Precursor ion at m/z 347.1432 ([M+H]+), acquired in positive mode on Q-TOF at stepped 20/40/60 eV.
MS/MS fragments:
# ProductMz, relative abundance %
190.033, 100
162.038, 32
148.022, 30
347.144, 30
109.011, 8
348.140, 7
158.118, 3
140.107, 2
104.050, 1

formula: C18H22N2O3S
smiles: O=C(O)CCC1CCCCN1C(=O)CCc1nc2ccccc2s1
name: 3-{1-[3-(1,3-benzothiazol-2-yl)propanoyl]piperidin-2-yl}propanoic acid
